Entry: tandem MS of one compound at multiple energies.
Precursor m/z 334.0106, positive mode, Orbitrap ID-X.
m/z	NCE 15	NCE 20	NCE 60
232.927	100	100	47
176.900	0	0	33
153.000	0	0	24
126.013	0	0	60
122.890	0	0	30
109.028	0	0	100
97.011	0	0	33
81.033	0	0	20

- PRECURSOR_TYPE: [M+H]+
- Suggest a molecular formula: C12H16BrNO3S
- Translate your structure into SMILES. Brc1sc(CNCC2CCOC2)c2c1OCCO2
